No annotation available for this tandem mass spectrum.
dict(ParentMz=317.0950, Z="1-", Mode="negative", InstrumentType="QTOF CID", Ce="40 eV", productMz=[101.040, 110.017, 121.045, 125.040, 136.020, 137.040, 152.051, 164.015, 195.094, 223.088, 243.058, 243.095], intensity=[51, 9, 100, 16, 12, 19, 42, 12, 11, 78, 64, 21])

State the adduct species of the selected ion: [M-H]-. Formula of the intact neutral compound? C16H15FN2O4. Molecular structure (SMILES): COc1ccc(C(C)NC(=O)c2ccnc(C(=O)O)c2)cc1F.
